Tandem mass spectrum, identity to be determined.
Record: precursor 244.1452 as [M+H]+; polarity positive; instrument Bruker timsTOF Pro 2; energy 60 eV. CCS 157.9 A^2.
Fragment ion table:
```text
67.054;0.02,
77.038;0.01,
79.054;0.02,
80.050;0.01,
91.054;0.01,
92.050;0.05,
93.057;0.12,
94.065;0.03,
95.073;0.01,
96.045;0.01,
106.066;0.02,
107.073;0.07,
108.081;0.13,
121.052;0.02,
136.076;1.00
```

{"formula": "C14H17N3O", "smiles": "Cc1cccc(NC(=O)c2cc(C)n(C)c2C)n1"}
